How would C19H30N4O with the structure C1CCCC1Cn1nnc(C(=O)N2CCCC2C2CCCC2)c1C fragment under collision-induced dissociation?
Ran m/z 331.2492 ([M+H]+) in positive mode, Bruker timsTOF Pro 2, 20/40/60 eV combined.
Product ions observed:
81.0706 6 C6H9+
83.0862 14 C6H11+
124.1132 3 C8H14N+
136.1130 4 C9H14N+
138.1289 7 C9H16N+
166.1239 17 C10H16NO+
192.1144 13 C10H14N3O+
209.1407 6 C10H17N4O+
275.2493 5
303.2433 13
331.2495 100 C19H31N4O+
